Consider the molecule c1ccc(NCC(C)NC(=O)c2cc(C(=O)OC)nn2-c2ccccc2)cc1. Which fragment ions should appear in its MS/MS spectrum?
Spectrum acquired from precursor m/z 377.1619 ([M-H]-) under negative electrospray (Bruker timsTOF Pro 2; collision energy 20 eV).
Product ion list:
(116.0509 51%)
(175.0876 100%)
(201.0673 36%)
(377.1627 32%)
